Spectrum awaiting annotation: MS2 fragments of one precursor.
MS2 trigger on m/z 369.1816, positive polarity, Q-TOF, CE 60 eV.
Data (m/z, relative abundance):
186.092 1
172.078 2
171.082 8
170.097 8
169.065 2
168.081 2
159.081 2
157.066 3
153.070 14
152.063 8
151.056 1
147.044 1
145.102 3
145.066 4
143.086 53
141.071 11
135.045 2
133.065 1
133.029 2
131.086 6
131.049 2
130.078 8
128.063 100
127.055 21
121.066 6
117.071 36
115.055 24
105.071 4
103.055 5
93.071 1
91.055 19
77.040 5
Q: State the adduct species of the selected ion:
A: [M+H]+
Q: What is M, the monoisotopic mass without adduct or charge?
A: 368.1736
Q: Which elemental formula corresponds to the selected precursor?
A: C21H25N2O4+
Q: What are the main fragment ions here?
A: 143.086 C11H11+, 128.063 C10H8+, 127.055 C10H7+, 117.071 C9H9+, 115.055 C9H7+
Q: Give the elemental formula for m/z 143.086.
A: C11H11+
Q: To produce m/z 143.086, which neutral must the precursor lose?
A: C10H14N2O4
Q: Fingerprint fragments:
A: 91.055 = benzyl/tropylium
Q: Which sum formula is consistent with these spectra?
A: C21H24N2O4
Q: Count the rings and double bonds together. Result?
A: 11
Q: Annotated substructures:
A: carboxylic acid, phenol, urea, benzene ring, piperidine
Q: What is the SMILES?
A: O=C(O)c1ccccc1C1CCN(C(=O)NCCc2cccc(O)c2)CC1
